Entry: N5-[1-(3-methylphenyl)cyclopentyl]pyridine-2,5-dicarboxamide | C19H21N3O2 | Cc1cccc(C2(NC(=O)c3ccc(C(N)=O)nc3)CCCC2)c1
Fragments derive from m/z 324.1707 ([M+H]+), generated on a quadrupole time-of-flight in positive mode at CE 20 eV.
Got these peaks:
121.041 8
149.035 34
157.102 10
159.118 4
166.062 100
279.150 11
307.145 8
324.171 82
Collision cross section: 184.8
